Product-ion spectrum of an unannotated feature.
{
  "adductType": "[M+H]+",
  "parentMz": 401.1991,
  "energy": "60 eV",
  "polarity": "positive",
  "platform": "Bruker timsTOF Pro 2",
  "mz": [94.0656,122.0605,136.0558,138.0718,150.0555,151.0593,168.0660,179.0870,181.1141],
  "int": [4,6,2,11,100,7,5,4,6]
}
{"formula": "C21H25FN4O3", "smiles": "O=C(NCCC(=O)N1CCN(c2ccc(F)cc2)CC1)c1coc(CC2CC2)n1"}
